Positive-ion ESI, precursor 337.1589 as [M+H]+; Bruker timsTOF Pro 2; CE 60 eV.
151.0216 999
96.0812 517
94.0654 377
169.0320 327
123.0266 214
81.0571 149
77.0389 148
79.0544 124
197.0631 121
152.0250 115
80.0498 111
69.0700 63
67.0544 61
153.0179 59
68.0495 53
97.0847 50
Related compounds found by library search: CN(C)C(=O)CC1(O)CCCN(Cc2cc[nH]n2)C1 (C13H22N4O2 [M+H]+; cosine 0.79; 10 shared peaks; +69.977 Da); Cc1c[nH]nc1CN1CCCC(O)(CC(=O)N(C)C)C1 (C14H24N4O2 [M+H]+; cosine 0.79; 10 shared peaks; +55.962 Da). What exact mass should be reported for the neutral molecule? 336.1508. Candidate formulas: C17H24N2O3S (+2.6 ppm), C10H21FN8O2S (+7.1 ppm), C16H23F3O4 (-9.6 ppm); 50 CHNOPSFCl formulas within 10 ppm. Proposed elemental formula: C17H24N2O3S. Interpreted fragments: 151.0216 C8H7OS+; 96.0812 C6H10N+; 94.0654 C6H8N+. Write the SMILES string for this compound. CCS(=O)(=O)c1ccccc1CCNC(=O)C12CCC1CNC2.
